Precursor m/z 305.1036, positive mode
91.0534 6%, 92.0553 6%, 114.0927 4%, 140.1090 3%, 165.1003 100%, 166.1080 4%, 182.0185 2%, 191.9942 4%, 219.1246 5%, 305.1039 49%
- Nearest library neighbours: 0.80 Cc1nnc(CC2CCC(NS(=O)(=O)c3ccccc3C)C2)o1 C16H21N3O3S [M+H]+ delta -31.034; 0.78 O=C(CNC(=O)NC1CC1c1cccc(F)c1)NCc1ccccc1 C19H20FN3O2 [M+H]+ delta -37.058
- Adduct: [M+Na]+
- Molecule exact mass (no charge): 282.1150
- Which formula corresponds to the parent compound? C12H18N4O2S
- Major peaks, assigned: 166.1080 C7H15N2NaO+, 165.1003 C7H14N2NaO+, 114.0927 C6H12NO+
- Equivalents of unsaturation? 6
- Functional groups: amide, urea, thiazole
- 2D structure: CC(=O)N1CCCN(C(=O)Nc2nc(C)cs2)CC1
- MS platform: Bruker timsTOF Pro 2
- Collision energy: 20 eV
- CCS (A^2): 163.2
